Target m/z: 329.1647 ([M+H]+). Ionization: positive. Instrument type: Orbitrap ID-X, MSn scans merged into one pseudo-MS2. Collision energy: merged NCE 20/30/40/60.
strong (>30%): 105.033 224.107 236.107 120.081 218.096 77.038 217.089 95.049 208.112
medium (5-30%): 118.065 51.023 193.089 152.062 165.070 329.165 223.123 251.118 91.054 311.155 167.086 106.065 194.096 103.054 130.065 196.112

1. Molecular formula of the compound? C22H20N2O
2. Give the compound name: (1,3-Diphenyl-2-imidazolidinyl)(phenyl)methanone
3. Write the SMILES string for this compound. O=C(c1ccccc1)C1N(c2ccccc2)CCN1c1ccccc1
